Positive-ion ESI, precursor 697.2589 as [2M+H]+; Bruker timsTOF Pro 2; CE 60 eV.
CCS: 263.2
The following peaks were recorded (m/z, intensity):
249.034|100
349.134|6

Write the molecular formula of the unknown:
C16H20N4O3S
Hydrogen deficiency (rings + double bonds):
9
